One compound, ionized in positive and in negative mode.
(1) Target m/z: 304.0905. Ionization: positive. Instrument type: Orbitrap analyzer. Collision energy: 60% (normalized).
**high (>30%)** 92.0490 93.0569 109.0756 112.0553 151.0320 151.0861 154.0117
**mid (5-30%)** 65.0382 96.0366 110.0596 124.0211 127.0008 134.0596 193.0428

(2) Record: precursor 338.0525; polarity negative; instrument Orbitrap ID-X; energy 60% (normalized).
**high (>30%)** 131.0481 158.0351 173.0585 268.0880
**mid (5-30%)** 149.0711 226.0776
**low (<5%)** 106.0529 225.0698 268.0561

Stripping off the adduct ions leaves 303.0832 from 304.0905 as [M+H]+, 303.0831 from 338.0525 as [M+Cl]-.
Q: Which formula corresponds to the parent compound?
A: C15H14FN3OS
Q: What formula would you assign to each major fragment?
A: from the [M+H]+ precursor, 154.0117 C7H5FNS+, 112.0553 C6H7FN+, 109.0756 C6H9N2+, 93.0569 C6H7N+, 92.0490 C6H6N+
Q: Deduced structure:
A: CC(=O)Nc1ccc(NC(=S)Nc2ccc(F)cc2)cc1
